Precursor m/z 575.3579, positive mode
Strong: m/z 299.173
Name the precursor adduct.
[2M+Na]+
What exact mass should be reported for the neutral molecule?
276.1838
State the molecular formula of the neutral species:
C16H24N2O2
Instrument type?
Bruker timsTOF Pro 2
Energy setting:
20 eV
Collision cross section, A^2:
248.2
